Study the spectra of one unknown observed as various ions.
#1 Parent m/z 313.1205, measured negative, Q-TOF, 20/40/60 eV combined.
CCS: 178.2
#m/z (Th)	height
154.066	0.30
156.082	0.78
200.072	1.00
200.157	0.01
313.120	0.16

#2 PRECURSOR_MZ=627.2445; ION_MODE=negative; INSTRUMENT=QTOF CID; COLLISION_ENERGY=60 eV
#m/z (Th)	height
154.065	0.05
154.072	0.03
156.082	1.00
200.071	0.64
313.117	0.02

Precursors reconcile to 314.1278 from 313.1205 as [M-H]-; 314.1259 from 627.2445 as [2M-H]-.
Which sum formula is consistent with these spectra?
C17H18N2O4
Product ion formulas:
from the [2M-H]- precursor, 156.082 C11H10N-, 154.065 C11H8N-
Inferred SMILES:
Cn1c(C(=O)N2CCOCC2C(=O)O)ccc1-c1ccccc1
